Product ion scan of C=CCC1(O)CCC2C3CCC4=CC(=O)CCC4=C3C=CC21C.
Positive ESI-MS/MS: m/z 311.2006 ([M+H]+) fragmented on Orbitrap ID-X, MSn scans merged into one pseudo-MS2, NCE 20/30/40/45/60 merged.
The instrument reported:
311.2011  999 (C21H27O2+) | 227.1434  851 (C16H19O+) | 165.0700  593 (C13H9+) | 269.1540  315 (C18H21O2+) | 159.0805  241 (C11H11O+) | 199.1119  219 (C14H15O+) | 198.1041  178 (C14H14O+) | 115.0543  163 (C9H7+) | 293.1907  156 (C21H25O+) | 55.0179  153 (C3H3O+) | 163.0543  147 (C13H7+) | 202.0779  141
